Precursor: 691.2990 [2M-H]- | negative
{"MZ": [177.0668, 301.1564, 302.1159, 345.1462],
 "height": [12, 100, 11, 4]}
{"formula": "C18H22N2O5", "smiles": "CN1C(=O)COc2ccc(NC(=O)C3(C(=O)O)C(C)(C)C3(C)C)cc21", "instrument": "Bruker timsTOF Pro 2", "collision_energy": "40 eV", "ccs": "248.4"}
